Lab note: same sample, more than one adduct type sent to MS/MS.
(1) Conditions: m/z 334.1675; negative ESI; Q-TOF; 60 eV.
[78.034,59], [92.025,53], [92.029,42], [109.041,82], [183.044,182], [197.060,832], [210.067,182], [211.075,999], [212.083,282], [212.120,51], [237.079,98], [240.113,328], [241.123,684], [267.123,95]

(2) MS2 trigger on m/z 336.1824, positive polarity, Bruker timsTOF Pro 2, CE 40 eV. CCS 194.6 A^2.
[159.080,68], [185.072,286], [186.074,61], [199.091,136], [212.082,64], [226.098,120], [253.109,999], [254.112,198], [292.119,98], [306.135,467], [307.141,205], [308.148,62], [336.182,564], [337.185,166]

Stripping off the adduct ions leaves 335.1748 from 334.1675 as [M-H]-, 335.1751 from 336.1824 as [M+H]+.
Question: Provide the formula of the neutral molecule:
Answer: C19H21N5O
Question: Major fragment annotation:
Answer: from the [M-H]- precursor, 241.123 C14H15N3O-; 240.113 C14H14N3O-; 212.083 C12H10N3O-; 211.075 C12H9N3O-; 183.044 C10H5N3O-
Question: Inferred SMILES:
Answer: CCC(C)c1nccc(Nc2ccc(Oc3ccc(C)nn3)cc2)n1
